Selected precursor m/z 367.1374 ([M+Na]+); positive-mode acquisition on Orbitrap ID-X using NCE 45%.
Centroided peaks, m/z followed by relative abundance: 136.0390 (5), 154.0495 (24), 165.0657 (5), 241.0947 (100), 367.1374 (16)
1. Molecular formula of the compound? C17H20N4O4
2. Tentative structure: COc1nccnc1OC1CCCN(C(=O)c2cccn(C)c2=O)C1
